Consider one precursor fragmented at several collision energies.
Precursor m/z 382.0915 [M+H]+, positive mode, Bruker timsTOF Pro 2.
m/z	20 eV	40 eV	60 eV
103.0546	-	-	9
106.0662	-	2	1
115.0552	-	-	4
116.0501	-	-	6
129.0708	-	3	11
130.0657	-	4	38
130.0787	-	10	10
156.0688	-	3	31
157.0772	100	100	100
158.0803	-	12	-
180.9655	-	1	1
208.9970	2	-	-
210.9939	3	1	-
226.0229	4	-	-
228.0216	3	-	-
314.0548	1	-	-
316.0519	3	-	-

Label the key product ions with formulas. 157.0772 C10H9N2+, 156.0688 C10H8N2+, 130.0787 C10H10+, 129.0708 C10H9+
From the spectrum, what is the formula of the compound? C20H20BrN3
Assigned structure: Brc1cccc(C2(CNC(c3ccccc3)c3ncc[nH]3)CC2)c1
